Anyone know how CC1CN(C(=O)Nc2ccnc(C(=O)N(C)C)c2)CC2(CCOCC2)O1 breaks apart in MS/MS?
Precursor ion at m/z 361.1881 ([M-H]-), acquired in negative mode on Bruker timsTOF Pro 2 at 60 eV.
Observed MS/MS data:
69.036|2 (C4H5O-), 92.038|17 (C5H4N2-), 93.046|20 (C5H5N2-), 106.054|2 (C6H6N2-), 118.017|4, 120.033|3 (C6H4N2O-), 121.041|2 (C6H5N2O-), 134.072|3 (C7H8N3-), 136.087|2 (C7H10N3-), 149.059|49 (C9H9O2-), 164.083|100 (C8H10N3O-), 190.062|4 (C9H8N3O2-)
Collision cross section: 196.8
